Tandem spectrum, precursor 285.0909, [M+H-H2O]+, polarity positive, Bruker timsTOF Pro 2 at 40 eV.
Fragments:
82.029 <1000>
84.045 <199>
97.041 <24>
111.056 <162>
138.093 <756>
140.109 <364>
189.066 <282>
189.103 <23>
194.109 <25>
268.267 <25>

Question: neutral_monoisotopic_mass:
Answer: 302.0936
Question: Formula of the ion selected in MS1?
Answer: C12H17N2O4S+
Question: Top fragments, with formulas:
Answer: 140.109 C8H14NO+; 138.093 C8H12NO+; 84.045 C4H6NO+; 82.029 C4H4NO+
Question: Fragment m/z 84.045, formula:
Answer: C4H6NO+
Question: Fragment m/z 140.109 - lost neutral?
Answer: C4H3NO3S
Question: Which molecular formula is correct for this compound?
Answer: C12H18N2O5S
Question: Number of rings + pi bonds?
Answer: 5
Question: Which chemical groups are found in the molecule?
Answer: carboxylic acid, sulfonamide, piperidine
Question: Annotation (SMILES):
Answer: O=C(O)CCC1CCCCN1S(=O)(=O)Cc1ccon1
